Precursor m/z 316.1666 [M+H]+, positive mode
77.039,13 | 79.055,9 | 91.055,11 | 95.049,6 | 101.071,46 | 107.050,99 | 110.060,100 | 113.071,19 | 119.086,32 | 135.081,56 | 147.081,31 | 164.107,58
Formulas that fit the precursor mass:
C17H21N3O3 (+3.3 ppm), C12H21F4N3O2 (+7.4 ppm), C10H18FN9O2 (+8.2 ppm), C14H22F5NO (-9.0 ppm); 33 CHNOPSFCl formulas within 10 ppm
Deduce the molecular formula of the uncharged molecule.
C17H21N3O3
Note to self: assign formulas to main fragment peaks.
164.107 C10H14NO+; 110.060 C6H8NO+; 107.050 C7H7O+
Determine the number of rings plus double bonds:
9
Translate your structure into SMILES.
Cc1cc(CCNC(=O)N2Cc3ccccc3OCC2C)on1
Which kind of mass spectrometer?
Bruker timsTOF Pro 2
Energy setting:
40 eV
Collision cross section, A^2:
168.6
